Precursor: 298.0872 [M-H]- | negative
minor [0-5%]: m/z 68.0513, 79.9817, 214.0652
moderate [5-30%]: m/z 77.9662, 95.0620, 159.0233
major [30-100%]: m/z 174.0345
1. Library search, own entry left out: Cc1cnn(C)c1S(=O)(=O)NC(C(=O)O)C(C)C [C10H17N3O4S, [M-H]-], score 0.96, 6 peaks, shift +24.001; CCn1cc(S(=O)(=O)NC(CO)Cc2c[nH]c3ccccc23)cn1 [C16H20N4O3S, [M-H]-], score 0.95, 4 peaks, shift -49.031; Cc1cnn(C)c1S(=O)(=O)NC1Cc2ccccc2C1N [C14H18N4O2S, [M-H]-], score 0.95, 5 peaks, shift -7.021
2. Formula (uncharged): C12H17N3O4S
3. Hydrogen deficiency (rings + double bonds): 6
4. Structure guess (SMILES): Cc1cnn(C)c1S(=O)(=O)N1CC2(C)CC1(C(=O)O)C2
5. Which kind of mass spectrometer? Bruker timsTOF Pro 2
6. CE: 40 eV
7. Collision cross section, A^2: 162.7
